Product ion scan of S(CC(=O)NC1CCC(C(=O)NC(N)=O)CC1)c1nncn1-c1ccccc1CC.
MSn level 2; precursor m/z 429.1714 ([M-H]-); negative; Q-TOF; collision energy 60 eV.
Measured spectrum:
90.0028 2 C2H4NOS-
98.9905 5 C4H3OS-
111.0288 4
130.0534 15
137.0423 3
145.0774 100
172.0879 46 C10H10N3-
204.0620 14 C10H10N3S-
